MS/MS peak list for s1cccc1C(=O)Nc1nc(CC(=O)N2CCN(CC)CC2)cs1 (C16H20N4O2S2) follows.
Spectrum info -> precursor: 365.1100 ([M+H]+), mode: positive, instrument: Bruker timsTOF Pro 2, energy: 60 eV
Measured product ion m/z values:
peak	MZ	I(rel)	annotation
1	72.081	6	C4H10N+
2	82.995	4	C4H3S+
3	110.990	100	C5H3OS+
4	112.986	5
5	113.108	3	C6H13N2+
6	115.123	10	C6H15N2+
Ion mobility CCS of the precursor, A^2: 180.2
